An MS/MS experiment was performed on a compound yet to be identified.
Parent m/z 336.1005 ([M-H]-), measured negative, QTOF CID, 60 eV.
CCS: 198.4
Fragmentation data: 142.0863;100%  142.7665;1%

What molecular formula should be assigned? C17H20ClNO4
Structure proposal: O=C(O)CC1CCCCN1C(=O)Cc1cc(Cl)cc2c1OCC2
